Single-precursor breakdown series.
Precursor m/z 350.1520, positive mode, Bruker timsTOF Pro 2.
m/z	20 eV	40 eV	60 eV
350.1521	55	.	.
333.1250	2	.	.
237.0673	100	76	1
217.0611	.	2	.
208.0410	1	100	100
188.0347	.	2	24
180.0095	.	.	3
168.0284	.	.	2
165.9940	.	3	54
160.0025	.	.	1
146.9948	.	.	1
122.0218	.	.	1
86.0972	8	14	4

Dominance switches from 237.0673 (C9H12F3N2S+) to 208.0410 (C8H9F3NS+) across the collision energy range.
1. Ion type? [M+H]+
2. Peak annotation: 237.0673 C9H12F3N2S+; 208.0410 C8H9F3NS+; 165.9940 C5H3F3NS+; 86.0972 C5H12N+
3. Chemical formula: C15H22F3N3OS
4. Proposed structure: s1cc(C(F)(F)F)nc1C1CCCN(C(=O)C(N)CC(C)C)C1
